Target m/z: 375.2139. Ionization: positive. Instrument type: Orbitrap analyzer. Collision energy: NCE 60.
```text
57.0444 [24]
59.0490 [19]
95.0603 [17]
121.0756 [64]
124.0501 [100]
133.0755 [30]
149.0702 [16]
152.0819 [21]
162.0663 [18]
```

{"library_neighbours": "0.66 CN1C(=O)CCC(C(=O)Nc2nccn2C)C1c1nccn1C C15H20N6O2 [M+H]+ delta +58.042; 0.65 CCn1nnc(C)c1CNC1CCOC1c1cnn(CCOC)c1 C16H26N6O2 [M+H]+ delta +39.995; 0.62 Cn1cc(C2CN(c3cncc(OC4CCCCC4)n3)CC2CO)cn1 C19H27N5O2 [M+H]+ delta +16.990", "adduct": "[M+H]+", "neutral_mass": "374.2066", "formula": "C18H26N6O3", "fragments": "162.0663 C8H8N3O+, 152.0819 C7H10N3O+, 149.0702 C8H9N2O+, 133.0755 C8H9N2+, 124.0501 C5H6N3O+, 121.0756 C7H9N2+, 95.0603 C5H7N2+, 59.0490 C3H7O+", "groups": "lactam, methoxy, pyrazole, pyrimidine", "smiles": "CCOc1cc(NCC2CC(=O)N(CCOC)C2c2cnn(C)c2)ncn1"}
